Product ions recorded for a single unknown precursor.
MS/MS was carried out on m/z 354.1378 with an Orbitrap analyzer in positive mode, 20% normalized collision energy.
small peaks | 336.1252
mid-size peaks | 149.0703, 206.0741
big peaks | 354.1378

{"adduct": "[M+H]+", "formula": "C18H19N5OS", "smiles": "C1CN(c2ncnc3sc(CC)cc23)CCN1C(=O)c1ccccn1"}
